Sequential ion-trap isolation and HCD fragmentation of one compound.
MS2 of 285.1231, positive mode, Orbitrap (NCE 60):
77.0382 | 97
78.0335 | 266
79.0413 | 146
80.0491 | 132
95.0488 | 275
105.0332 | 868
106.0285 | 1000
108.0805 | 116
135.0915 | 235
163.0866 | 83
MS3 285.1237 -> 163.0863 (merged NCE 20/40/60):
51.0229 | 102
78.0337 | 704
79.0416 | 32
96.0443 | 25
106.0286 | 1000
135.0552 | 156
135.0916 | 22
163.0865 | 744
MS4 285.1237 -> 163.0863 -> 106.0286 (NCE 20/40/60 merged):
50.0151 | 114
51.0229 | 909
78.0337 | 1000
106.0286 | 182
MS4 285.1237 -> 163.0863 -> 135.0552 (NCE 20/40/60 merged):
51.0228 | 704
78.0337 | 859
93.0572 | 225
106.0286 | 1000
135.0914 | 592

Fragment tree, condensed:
C16H17N2O3+ -(C7H6O2)-> C9H11N2O+ -(C3H7N)-> C6H4NO+
C16H17N2O3+ -(C7H6O2)-> C9H11N2O+ -(C2H4)-> C7H7N2O+
- Which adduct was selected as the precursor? [M+H]+
- From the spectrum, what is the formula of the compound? C16H16N2O3
- Putative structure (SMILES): O=C(NCCCOC(=O)c1ccccc1)c1ccncc1
